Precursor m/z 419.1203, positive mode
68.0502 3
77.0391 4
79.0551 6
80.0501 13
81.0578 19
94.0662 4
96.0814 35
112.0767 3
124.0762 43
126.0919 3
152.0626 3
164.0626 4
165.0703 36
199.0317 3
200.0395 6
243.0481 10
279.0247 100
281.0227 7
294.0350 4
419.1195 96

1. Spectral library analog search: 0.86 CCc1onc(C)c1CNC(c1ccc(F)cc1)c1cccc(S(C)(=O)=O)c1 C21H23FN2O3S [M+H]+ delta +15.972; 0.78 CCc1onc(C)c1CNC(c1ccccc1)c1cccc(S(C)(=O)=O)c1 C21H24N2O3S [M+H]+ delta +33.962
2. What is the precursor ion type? [M+H]+
3. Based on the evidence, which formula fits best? C21H23ClN2O3S
4. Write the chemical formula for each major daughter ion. 279.0247 C14H12ClO2S+, 165.0703 C13H9+, 124.0762 C7H10NO+
5. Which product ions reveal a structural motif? 77.0391 = phenyl
6. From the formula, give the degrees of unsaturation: 11
7. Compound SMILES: O=S(C)(=O)c1cccc(C(NCc2c(C)noc2CC)c2ccc(Cl)cc2)c1
8. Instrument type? Bruker timsTOF Pro 2
9. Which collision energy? 20/40/60 eV combined
10. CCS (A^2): 193.7
